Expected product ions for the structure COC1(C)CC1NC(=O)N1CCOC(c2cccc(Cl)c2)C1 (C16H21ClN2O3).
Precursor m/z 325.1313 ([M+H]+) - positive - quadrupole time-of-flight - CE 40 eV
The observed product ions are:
30-100%: 70.030 [C3H4NO+],72.045 [C3H6NO+],85.065 [C5H9O+],125.016 [C7H6Cl+],162.011 [C9H5ClN+],198.069 [C10H13ClNO+],224.048 [C11H11ClNO2+]
5-30%: 103.054 [C8H7+],128.062 [C10H8+],130.066 [C9H8N+],137.016 [C8H6Cl+],139.031 [C8H8Cl+],153.011 [C8H6ClO+],153.034,154.042 [C8H9ClN+],155.027 [C8H8ClO+],180.021 [C9H7ClNO+],180.058 [C10H11ClN+],196.054 [C10H11ClNO+],206.038 [C11H9ClNO+]
CCS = 178.8
